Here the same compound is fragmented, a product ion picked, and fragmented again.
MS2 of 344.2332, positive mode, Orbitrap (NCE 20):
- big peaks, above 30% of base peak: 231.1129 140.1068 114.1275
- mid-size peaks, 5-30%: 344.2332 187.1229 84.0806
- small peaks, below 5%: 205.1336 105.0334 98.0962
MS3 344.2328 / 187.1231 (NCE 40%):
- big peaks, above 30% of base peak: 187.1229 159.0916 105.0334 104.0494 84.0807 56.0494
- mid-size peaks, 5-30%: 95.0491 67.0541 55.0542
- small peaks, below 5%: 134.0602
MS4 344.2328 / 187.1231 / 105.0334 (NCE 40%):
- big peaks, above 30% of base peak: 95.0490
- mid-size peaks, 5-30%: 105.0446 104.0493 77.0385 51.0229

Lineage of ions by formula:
C20H30N3O2+, minus C8H15NO2 gives C12H15N2+
Selected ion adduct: [M+H]+. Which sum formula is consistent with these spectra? C20H29N3O2. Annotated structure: CC(C)C1CCCN1C(=O)NC1CCN(C(=O)c2ccccc2)CC1. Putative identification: N-(1-benzoylpiperidin-4-yl)-2-(propan-2-yl)pyrrolidine-1-carboxamide.
